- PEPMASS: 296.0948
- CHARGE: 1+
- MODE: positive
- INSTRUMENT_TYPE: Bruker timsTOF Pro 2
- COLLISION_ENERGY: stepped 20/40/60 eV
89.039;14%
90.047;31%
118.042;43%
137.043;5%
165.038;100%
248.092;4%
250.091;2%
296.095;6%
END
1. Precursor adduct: [M+H]+
2. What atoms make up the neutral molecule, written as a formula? C14H17NO4S
3. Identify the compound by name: 4-{4-[(methylsulfanyl)methyl]benzoyl}morpholine-2-carboxylic acid
4. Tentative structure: CSCc1ccc(C(=O)N2CCOC(C(=O)O)C2)cc1
